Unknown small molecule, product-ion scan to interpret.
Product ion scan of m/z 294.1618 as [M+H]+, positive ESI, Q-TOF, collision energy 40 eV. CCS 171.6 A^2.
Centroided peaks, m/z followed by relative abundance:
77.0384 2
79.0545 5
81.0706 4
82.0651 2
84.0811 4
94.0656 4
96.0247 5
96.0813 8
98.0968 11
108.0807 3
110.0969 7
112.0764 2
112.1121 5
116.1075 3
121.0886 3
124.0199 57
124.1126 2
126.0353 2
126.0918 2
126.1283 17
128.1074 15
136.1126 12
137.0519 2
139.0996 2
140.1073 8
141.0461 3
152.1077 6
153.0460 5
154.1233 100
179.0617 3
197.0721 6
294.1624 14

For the [M+H]+ case the neutral comes to 294.1618 - 1.0073 = 293.1545 Da.
Taking C15H20FN3O2 from the 14 candidates at 10 ppm (+1.9 ppm error, RDBE 7).
Fragments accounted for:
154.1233 C9H16NO+, loss of C6H5FN2O
136.1126 C9H14N+, loss of C6H7FN2O2
128.1074 C7H14NO+, loss of C8H7FN2O
126.1283 C8H16N+, loss of C7H5FN2O2
124.0199 C6H3FNO+, loss of C9H18N2O
Give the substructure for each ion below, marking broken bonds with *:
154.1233 *CC1CN2CCCCC2CO1
128.1074 *CN1CCCCC1CO*
124.0199 *C(=O)c1ccncc1F
On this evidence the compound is 3-fluoro-N-({octahydropyrido[2,1-c][1,4]oxazin-3-yl}methyl)pyridine-4-carboxamide (C15H20FN3O2), SMILES O=C(NCC1CN2CCCCC2CO1)c1ccncc1F.
